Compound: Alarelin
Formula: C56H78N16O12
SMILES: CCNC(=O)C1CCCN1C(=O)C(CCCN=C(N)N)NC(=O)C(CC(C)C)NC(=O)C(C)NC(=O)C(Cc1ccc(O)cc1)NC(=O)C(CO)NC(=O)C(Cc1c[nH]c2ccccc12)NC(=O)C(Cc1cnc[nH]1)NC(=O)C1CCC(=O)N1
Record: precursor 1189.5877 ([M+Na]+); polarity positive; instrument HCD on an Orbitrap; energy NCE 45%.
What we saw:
strong (>30%): 70.0648 [C4H8N+] 130.0649 [C9H8N+] 136.0755 [C8H10NO+] 143.1178 [C7H15N2O+] 159.0914 [C10H11N2+]
medium (5-30%): 86.0962 [C5H12N+] 91.0541 [C7H7+] 112.0869 115.0864 157.1331 223.1078
